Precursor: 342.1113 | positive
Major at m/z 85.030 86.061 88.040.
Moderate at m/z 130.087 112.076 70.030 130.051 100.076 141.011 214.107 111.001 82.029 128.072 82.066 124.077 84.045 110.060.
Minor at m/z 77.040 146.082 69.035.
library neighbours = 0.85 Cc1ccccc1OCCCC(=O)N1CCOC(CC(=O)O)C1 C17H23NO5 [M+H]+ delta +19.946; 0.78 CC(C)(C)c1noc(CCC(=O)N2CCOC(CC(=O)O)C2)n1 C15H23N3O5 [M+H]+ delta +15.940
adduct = [M+H]+
formula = C16H20ClNO5
fragments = 130.087 C6H12NO2+; 130.051 C5H8NO3+; 112.076 C6H10NO+; 100.076 C5H10NO+; 88.040 C3H6NO2+; 86.061 C4H8NO+; 85.030 C4H5O2+; 70.030 C3H4NO+
smiles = O=C(O)CC1CN(C(=O)CCCOc2ccccc2Cl)CCO1
name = 2-{4-[4-(2-chlorophenoxy)butanoyl]morpholin-2-yl}acetic acid
instrument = Bruker timsTOF Pro 2
collision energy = 60 eV
ccs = 178.3
